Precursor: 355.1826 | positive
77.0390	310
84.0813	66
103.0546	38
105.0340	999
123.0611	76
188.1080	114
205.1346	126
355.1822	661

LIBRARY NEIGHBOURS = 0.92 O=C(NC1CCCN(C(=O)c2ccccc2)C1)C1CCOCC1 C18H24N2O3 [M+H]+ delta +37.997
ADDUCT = [M+H]+
FORMULA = C21H23FN2O2
FRAGMENTS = 123.0611 C8H8F+; 105.0340 C7H5O+; 103.0546 C8H7+; 84.0813 C5H10N+; 77.0390 C6H5+
DIAGNOSTIC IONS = 105.0340 = benzoyl, 84.0813 = tetrahydropyridinium (piperidine type), 77.0390 = phenyl
SMILES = CC(C(=O)NC1CCN(C(=O)c2ccccc2)CC1)c1cccc(F)c1
INSTRUMENT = Bruker timsTOF Pro 2
COLLISION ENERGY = stepped 20/40/60 eV
CCS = 187.3
